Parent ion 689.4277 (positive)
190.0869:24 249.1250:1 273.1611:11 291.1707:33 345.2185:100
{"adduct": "[2M+H]+", "formula": "C20H28N2O3", "smiles": "CC(C)NC(=O)c1ccc(C(=O)N2CCC(OCC3CC3)CC2)cc1", "instrument": "Bruker timsTOF Pro 2", "collision_energy": "stepped 20/40/60 eV", "ccs": "288.7"}
